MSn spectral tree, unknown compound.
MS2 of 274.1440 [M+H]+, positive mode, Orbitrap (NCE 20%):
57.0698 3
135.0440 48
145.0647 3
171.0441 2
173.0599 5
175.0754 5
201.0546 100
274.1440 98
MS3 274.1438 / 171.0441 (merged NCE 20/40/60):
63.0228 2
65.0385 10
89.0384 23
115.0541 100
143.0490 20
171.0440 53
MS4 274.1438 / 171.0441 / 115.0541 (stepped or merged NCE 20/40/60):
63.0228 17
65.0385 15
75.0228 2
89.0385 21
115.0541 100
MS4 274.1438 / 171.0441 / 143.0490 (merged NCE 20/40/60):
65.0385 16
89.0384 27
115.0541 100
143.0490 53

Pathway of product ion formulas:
C16H20NO3+, minus C5H13NO gives C11H7O2+, minus C2O2 gives C9H7+
C16H20NO3+, minus C5H13NO gives C11H7O2+, minus CO gives C10H7O+
{"formula": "C16H19NO3", "class": "Organoheterocyclic compounds / Benzodioxoles", "smiles": "CC(C)CNC(=O)C=CC=Cc1ccc2c(c1)OCO2", "name": "Piperlonguminine", "main_family": "Piperaceae"}
